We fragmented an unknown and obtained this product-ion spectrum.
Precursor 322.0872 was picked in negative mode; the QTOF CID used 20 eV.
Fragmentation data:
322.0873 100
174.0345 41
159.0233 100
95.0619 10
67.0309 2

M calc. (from [M-H]-): 322.0872 + 1.0073 = 323.0945 Da
Mass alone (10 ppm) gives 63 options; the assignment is C14H17N3O4S, error +1.5 ppm, RDBE 8.
Can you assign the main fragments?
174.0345 C5H8N3O2S-, loss of C9H8O2
159.0233 C5H7N2O2S-, loss of C9H9NO2
95.0619 C5H7N2-, loss of C9H9NO4S
Parts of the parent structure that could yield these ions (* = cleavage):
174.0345 *NS(=O)(=O)c1ccnn1CC
159.0233 *S(=O)(=O)c1ccnn1CC
95.0619 *c1ccnn1CC
Taken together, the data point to C(c1ccccc1)C(NS(=O)(=O)c1ccnn1CC)C(=O)O (C14H17N3O4S).
